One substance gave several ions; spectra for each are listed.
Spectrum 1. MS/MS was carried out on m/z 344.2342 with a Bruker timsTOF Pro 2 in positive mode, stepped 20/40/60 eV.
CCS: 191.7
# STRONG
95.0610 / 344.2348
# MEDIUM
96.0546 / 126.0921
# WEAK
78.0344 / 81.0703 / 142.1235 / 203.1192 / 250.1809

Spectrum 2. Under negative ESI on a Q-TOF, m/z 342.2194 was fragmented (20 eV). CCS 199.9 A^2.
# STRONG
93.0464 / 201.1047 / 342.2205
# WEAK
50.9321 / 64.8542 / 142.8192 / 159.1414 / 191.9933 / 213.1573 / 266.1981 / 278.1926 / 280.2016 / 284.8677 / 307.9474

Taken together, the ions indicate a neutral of 343.2269 from 344.2342 as [M+H]+, 343.2267 from 342.2194 as [M-H]-.
1. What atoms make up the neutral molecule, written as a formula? C20H29N3O2
2. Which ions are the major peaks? from the [M-H]- precursor, 201.1047 C12H13N2O-, 93.0464 C5H5N2-
3. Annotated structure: O=C(CC1CCCCC1)NC1CCC(C(=O)Nc2ccncc2)CC1
